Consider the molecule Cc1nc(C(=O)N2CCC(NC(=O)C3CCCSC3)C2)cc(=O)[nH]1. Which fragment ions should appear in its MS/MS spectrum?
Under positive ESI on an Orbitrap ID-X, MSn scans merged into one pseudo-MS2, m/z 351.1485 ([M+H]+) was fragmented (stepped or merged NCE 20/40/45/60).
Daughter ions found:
              m/z RelativeIntensity
         206.0925              1.00
         155.0450              0.48
          42.0339              0.45
          68.0130              0.45
         101.0419              0.41
         109.0396              0.39
         223.1190              0.39
         351.1454              0.17
          58.9950              0.13
          67.0542              0.11
          70.0650              0.11
          46.9950              0.08
          55.0542              0.07
          44.9794              0.07
         253.0698              0.05
